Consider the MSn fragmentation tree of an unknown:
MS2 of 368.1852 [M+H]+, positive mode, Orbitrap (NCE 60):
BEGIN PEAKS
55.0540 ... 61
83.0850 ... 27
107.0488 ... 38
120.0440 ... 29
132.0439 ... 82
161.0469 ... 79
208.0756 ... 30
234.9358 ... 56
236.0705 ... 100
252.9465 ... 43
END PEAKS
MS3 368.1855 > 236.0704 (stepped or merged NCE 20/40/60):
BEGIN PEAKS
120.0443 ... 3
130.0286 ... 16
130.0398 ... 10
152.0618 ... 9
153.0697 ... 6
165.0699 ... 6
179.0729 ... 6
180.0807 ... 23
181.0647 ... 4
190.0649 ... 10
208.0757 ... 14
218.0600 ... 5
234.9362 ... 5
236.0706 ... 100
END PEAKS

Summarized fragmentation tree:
C22H26NO4+ -(C7H16O2)-> C15H10NO2+
{"formula": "C22H25NO4", "smiles": "COC(=O)c1ccccc1NC(=O)COc1ccc(C2CCCCC2)cc1", "name": "methyl 2-{[(4-cyclohexylphenoxy)acetyl]amino}benzoate"}
